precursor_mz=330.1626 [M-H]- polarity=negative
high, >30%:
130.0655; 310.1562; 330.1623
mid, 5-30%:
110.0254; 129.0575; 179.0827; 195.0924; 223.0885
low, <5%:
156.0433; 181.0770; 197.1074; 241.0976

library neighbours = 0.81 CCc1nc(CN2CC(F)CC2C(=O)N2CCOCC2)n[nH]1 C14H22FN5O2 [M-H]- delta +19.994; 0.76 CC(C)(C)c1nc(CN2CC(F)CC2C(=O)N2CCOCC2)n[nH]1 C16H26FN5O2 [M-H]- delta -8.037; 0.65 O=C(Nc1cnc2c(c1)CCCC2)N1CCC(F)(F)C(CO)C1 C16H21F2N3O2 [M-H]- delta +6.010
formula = C18H22FN3O2
fragments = 310.1562 C18H20N3O2-; 241.0976 C14H13N2O2-; 197.1074 C13H13N2-; 195.0924 C13H11N2-; 179.0827 C9H11N2O2-; 130.0655 C9H8N-; 129.0575 C9H7N-; 110.0254 C5H4NO2-
smiles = c12cccc(CN3CC(F)CC3C(=O)N3CCOCC3)c1[nH]cc2
instrument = Bruker timsTOF Pro 2
collision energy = 20/40/60 eV combined
ccs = 172.3
